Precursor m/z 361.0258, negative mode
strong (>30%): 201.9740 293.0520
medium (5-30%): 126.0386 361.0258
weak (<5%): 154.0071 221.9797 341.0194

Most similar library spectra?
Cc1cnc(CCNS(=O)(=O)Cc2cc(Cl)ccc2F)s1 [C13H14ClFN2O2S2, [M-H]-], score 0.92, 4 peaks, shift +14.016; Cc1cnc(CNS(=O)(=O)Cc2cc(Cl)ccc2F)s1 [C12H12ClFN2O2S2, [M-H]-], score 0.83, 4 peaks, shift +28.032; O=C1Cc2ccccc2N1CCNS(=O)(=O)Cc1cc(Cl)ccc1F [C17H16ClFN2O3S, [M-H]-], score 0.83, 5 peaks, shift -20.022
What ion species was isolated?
[M-H]-
Molecular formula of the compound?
C14H16ClFN2O2S2
Which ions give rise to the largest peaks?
341.0194 C14H14ClN2O2S2-; 201.9740 C7H5ClNO2S-; 126.0386 C6H8NS-
What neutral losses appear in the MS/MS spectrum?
FH (hydrogen fluoride) to 341.0194
What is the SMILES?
CCc1cnc(CCNS(=O)(=O)Cc2cc(Cl)ccc2F)s1
Which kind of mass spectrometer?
Bruker timsTOF Pro 2
CE:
20 eV
CCS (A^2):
179.2
